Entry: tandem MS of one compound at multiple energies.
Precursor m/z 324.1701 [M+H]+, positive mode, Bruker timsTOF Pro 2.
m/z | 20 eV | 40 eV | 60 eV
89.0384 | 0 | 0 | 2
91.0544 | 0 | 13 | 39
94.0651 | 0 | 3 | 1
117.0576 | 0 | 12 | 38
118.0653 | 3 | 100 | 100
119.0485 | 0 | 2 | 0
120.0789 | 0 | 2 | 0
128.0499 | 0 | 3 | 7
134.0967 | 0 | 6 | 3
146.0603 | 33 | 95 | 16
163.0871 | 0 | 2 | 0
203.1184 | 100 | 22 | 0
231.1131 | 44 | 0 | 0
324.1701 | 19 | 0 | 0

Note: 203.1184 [C12H15N2O+] is the top peak at low CE, replaced by 118.0653 [C8H8N+] once the energy is high.
1. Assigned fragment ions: 231.1131 C13H15N2O2+, 203.1184 C12H15N2O+, 146.0603 C9H8NO+, 118.0653 C8H8N+, 117.0576 C8H7N+, 91.0544 C7H7+
2. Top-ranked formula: C19H21N3O2
3. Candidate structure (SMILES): c1cccc(NC(=O)C(C)(C)NC(=O)C2CC2c2cccnc2)c1
